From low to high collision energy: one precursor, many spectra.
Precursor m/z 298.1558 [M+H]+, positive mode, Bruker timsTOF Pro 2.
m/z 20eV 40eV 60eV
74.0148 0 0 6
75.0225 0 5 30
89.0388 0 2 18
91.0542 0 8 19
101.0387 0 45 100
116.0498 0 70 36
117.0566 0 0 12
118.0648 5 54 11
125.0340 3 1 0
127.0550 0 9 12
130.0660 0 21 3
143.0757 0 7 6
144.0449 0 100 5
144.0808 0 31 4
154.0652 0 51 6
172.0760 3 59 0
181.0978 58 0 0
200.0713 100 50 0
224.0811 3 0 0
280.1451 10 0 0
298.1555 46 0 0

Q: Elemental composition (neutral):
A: C17H19N3O2
Q: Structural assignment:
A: C#Cc1cccc(NC(=O)CCc2nc(C(C)(C)C)no2)c1
